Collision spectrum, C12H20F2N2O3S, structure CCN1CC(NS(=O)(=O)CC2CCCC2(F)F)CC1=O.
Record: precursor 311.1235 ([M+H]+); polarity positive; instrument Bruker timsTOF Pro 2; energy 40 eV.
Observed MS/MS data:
m/e,rel. int.
77.0400,11
79.0552,19
84.0454,42
84.0810,3
86.0851,6
87.0927,4
99.0612,27
112.0760,100
129.1031,14
175.0541,16
Collision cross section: 165.1
